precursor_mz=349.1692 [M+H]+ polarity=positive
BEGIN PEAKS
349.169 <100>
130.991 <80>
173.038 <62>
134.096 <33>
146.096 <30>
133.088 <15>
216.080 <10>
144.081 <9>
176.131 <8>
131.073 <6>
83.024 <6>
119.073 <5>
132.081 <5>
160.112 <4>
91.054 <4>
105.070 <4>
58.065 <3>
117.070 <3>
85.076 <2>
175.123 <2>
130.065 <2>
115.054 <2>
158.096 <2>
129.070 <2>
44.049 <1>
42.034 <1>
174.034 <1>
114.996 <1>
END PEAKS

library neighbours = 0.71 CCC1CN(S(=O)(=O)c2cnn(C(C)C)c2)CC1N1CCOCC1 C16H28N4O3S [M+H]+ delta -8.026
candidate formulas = C17H24N4O2S (-0.2 ppm), C11H23F3N4O5 (-0.4 ppm), C18H30Cl2O2 (-1.0 ppm); 28 CHNOPSFCl formulas within 5 ppm
formula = C17H24N4O2S
precursor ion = C17H25N4O2S+
fragments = 216.080 C8H14N3O2S+; 176.131 C11H16N2+; 173.038 C6H9N2O2S+; 146.096 C10H12N+; 144.081 C10H10N+; 134.096 C9H12N+; 133.088 C9H11N+; 130.991 C3H3N2O2S+
groups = tertiary amine, sulfonamide, benzene ring, piperazine, pyrazole
smiles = CC(C)n1cc(S(=O)(=O)N2CCN(C)CC2c2ccccc2)cn1
instrument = Orbitrap ID-X
collision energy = NCE 20/45/60 merged
